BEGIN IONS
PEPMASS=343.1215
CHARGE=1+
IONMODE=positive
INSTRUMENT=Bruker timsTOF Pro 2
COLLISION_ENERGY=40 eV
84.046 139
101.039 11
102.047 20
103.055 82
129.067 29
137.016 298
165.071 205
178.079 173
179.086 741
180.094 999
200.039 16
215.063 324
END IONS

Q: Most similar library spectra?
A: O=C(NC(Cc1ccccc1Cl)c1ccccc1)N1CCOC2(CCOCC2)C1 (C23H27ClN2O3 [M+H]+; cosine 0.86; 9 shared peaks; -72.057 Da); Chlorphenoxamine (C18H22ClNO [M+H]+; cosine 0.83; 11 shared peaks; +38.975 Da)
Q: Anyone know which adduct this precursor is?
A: [M+H]+
Q: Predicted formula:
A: C19H19ClN2O2
Q: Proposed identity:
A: (2R)-N-[2-(2-chlorophenyl)-1-phenylethyl]-5-oxopyrrolidine-2-carboxamide
Q: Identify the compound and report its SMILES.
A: O=C1CCC(C(=O)NC(Cc2ccccc2Cl)c2ccccc2)N1
